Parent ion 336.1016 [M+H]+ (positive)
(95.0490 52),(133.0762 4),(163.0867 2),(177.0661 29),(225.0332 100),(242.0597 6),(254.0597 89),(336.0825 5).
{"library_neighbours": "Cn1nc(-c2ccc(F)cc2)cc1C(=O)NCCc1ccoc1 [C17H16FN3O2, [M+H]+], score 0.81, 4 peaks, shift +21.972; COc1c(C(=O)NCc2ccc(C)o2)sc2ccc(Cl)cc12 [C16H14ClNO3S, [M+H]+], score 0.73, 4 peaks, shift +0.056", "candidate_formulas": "C9H16F3N3O7 (+0.9 ppm), C15H17N3O4S (+1.0 ppm), C13H19F2N3OS2 (+1.7 ppm), C12H18FN3O5S (-2.4 ppm), C16H10FN7O (+3.7 ppm); 42 CHNOPSFCl formulas within 5 ppm", "formula": "C15H17N3O4S", "fragments": "254.0597 C10H12N3O3S+, 225.0332 C9H9N2O3S+, 95.0490 C6H7O+", "rdbe": "9", "groups": "sulfonamide, furan, pyrazole", "smiles": "Cc1ccc(CNS(=O)(=O)c2ccc(-c3n[nH]c(C)c3C)o2)o1", "name": "5-(3,4-DIMETHYL-1H-PYRAZOL-5-YL)-N-[(5-METHYLFURAN-2-YL)METHYL]FURAN-2-SULFONAMIDE", "instrument": "Orbitrap ID-X", "collision_energy": "20% (normalized)"}
